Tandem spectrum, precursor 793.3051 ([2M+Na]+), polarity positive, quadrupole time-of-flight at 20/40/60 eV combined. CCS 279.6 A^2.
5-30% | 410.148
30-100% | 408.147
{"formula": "C19H23N5O2S", "precursor_ion": "C38H46N10NaO4S2+"}
